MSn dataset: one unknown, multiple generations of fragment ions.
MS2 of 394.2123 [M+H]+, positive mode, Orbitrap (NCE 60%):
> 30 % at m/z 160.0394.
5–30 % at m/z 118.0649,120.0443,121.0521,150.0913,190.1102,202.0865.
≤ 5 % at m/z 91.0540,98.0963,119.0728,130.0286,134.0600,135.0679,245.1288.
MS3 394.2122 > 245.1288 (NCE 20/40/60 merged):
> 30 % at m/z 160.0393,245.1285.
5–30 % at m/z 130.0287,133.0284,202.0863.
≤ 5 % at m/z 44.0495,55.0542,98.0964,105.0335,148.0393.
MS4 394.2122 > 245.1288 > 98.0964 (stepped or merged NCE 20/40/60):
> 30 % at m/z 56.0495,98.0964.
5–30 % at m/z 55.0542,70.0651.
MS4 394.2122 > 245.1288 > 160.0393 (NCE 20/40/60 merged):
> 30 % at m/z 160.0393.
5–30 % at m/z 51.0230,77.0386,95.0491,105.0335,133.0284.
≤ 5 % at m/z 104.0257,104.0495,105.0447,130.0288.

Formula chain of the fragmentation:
C23H28N3O3+ -(C9H11NO)-> C14H17N2O2+ -(C8H5NO2)-> C6H12N+
C23H28N3O3+ -(C9H11NO)-> C14H17N2O2+ -(C5H11N)-> C9H6NO2+
Q: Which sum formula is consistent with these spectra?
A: C23H27N3O3
Q: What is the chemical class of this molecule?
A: Piperazines
Q: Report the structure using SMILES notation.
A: COc1ccccc1N1CCN(CCCCN2C(=O)c3ccccc3C2=O)CC1
